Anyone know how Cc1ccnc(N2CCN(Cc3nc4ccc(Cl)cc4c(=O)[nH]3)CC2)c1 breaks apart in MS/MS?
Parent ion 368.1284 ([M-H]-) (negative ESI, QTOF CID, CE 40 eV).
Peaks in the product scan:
107.062,33
192.009,775
197.059,67
218.012,156
220.025,64
220.030,57
232.028,34
234.043,107
248.061,77
368.131,1000
